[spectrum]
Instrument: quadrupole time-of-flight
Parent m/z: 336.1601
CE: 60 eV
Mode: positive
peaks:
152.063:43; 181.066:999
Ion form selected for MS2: [M+H]+
Identify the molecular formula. C21H21NO3
Propose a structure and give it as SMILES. O=C(C1c2ccccc2Oc2ccccc21)N1CCC2(CCC2O)C1
